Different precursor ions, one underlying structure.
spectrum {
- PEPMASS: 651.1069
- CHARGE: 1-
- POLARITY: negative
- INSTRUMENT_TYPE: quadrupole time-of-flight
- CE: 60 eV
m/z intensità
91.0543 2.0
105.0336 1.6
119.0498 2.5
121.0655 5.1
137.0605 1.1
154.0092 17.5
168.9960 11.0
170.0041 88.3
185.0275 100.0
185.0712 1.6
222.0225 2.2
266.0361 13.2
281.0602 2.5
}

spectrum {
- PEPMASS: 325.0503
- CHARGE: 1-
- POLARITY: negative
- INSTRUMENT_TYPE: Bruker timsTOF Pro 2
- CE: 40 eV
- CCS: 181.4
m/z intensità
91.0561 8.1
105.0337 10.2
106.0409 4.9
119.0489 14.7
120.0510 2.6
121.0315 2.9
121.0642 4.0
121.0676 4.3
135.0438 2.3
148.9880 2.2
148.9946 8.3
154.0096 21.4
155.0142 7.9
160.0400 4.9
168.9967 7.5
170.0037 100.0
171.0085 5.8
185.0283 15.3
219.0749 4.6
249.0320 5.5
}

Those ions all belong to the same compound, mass 326.0571 from 651.1069 as [2M-H]-; 326.0576 from 325.0503 as [M-H]-.
Candidate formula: C13H14N2O6S
For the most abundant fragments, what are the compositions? from the [2M-H]- precursor, 185.0275 C8H9O3S-; 168.9960 C7H5O3S-; 121.0655 C8H9O-
Write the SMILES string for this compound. COc1ccc(CC(=O)O)cc1S(=O)(=O)Nc1cnoc1C
